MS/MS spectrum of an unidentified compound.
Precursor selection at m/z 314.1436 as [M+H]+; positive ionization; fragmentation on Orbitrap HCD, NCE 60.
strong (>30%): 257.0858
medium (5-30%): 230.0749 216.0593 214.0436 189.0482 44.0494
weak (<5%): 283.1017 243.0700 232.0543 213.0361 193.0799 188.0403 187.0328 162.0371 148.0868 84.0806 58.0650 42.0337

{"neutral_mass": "313.1361", "fragments": "257.0858 C13H13N4S+; 214.0436 C11H8N3S+; 44.0494 C2H6N+", "formula": "C16H19N5S", "groups": "tertiary amine, aniline nitrogen, pyridine, piperazine, thiophene, pyrimidine", "smiles": "Cc1cc(C)c2c(n1)sc1c(N3CCN(C)CC3)ncnc12"}
